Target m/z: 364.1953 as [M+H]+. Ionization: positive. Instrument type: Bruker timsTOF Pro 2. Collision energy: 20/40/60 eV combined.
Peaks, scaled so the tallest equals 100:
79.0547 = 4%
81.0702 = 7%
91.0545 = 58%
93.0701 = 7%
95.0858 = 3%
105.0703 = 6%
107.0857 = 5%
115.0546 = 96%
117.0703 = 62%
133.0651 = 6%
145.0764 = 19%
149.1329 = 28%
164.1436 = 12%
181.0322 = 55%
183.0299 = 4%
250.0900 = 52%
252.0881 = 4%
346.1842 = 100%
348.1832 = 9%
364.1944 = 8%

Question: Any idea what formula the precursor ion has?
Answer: C20H30NO3S+
Question: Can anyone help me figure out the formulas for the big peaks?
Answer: 346.1842 C20H28NO2S+; 117.0703 C9H9+; 115.0546 C9H7+
Question: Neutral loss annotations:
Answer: H2O (water) to 346.1842
Question: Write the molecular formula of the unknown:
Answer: C20H29NO3S
Question: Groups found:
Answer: alcohol; sulfonamide; benzene ring; pyrrolidine
Question: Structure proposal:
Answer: C1(c2ccc(S(=O)(=O)N3CCCC3C3CC(C)CCC3O)cc2)CC1
